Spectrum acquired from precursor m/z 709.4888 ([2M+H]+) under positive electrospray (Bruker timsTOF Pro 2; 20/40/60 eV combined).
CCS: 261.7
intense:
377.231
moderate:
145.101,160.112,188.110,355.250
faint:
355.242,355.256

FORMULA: C21H30N4O
SMILES: c1(CCCNC(=O)N2CCC(c3ccccc3)C2C)c(C)nn(C)c1C
